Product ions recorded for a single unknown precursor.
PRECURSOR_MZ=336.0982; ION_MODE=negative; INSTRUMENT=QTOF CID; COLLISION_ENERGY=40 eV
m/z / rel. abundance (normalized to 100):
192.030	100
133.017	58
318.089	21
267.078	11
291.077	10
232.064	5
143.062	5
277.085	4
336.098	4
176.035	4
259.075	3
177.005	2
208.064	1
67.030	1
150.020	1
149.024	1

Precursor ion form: [M-H]-
Elemental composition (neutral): C18H15N3O4
Elucidated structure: COC(=O)c1ccc(NC(=O)c2cccc(-n3ccnc3)c2)c(O)c1
Any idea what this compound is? methyl 3-hydroxy-4-[3-(1H-imidazol-1-yl)benzamido]benzoate
